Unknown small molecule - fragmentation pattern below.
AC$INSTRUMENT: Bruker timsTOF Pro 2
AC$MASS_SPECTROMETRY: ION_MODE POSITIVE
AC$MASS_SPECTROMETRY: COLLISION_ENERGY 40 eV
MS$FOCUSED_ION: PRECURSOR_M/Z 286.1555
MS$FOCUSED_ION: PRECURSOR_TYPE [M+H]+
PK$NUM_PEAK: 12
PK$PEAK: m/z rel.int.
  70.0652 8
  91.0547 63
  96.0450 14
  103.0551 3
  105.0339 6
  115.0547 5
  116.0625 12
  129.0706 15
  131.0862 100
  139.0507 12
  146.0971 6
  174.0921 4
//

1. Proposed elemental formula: C16H19N3O2
2. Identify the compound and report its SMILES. O=C(NCc1cc(C)no1)N1CCCC1c1ccccc1
